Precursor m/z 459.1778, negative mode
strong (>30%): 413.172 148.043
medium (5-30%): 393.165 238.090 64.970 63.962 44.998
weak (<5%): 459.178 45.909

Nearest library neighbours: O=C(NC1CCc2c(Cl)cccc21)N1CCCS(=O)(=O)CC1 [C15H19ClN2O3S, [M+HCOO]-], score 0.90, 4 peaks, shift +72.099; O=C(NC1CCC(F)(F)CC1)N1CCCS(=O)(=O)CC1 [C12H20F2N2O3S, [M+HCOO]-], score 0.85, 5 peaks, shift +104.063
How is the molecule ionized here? [M+HCOO]-
Mass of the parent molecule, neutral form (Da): 414.1789
Possible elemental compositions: C20H28F2N2O3S (+1.8 ppm), C15H24ClFN10O (-2.7 ppm), C20H28F6S (-4.8 ppm); 66 CHNOPSFCl formulas within 5 ppm
Neutral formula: C20H28F2N2O3S
Neutral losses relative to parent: CH2O2 (formic acid from the adduct) to 413.172
Count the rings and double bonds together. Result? 7
What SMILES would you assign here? Cc1ccc(S(=O)(=O)N2CCCCC2)cc1C(=O)NCC1CCC(F)(F)CC1
MS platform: Orbitrap ID-X, MSn scans merged into one pseudo-MS2
CE: merged NCE 15/20/40/60
